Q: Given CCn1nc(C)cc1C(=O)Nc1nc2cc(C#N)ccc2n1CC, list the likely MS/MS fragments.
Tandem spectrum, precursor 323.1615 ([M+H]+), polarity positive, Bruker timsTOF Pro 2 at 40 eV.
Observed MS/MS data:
'111.0922' '100'; '83.0608' '73'; '213.0777' '55'; '185.0464' '46'; '109.0401' '46'; '137.0716' '13'; '187.0986' '9'; '295.1309' '2'; '119.0605' '2'
